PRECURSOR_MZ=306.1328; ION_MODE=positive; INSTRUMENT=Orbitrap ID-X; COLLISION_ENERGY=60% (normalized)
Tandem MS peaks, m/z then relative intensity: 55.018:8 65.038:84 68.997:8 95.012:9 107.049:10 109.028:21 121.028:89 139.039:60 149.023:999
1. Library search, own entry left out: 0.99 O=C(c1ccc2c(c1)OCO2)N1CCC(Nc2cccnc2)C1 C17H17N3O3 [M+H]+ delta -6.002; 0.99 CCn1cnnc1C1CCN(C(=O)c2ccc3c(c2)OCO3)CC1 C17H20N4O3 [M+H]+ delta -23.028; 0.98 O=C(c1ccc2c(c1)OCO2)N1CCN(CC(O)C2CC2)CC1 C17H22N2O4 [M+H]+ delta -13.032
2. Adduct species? [M+H]+
3. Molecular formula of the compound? C16H19NO5
4. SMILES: CCOC(=O)C1CCN(C(=O)c2ccc3c(c2)OCO3)CC1
5. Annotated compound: ethyl 1-(1,3-benzodioxol-5-ylcarbonyl)piperidine-4-carboxylate
